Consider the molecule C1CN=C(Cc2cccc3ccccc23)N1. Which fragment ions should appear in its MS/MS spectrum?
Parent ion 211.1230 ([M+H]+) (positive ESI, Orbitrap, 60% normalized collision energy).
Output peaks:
m/z 44.0493: 0.35 / m/z 115.0539: 0.14 / m/z 141.0695: 1.00
